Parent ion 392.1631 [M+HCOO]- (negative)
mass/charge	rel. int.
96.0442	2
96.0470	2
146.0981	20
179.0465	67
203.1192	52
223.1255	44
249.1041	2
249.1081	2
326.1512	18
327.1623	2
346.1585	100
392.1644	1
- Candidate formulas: C18H22FN3O3 (+1.1 ppm), C15H27Cl2N5 (+1.6 ppm), C13H23ClFN7O (+3.6 ppm), C13H28F2NO5P (-7.0 ppm); 48 CHNOPSFCl formulas within 10 ppm
- Determine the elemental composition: C18H22FN3O3
- Top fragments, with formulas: 346.1585 C18H21FN3O3-, 326.1512 C18H20N3O3-, 223.1255 C12H16FN2O-, 203.1192 C12H15N2O-, 179.0465 C8H7N2O3-
- Characteristic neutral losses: CH2O2 (formic acid from the adduct) to 346.1585
- Substructures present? amide, urea, benzene ring, furan, aryl fluoride
- Putative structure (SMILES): C(NC(=O)CNC(=O)NCc1ccco1)C(C)(C)c1ccccc1F
- Instrument: Bruker timsTOF Pro 2
- Collision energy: 20 eV
- CCS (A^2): 189.2
